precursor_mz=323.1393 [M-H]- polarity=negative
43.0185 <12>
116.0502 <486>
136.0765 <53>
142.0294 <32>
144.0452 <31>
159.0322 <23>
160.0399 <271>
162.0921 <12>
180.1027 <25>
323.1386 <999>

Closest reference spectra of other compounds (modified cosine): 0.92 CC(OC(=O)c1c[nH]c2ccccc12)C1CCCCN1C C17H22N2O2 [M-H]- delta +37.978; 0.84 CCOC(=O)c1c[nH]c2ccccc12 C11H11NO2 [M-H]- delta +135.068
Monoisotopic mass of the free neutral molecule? 324.1474
Molecular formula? C19H20N2O3
MS2 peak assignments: 160.0399 C9H6NO2-; 144.0452 C9H6NO-; 142.0294 C9H4NO-; 136.0765 C8H10NO-; 116.0502 C8H6N-
What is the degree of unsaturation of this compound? 11
So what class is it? Indolecarboxylic acids and derivatives
2D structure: O=C(OC1CC2CC3CC(C1)N2CC3=O)c1c[nH]c2ccccc12
What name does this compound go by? dolasetron
Instrument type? Orbitrap ID-X
Which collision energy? stepped or merged NCE 20/45/60
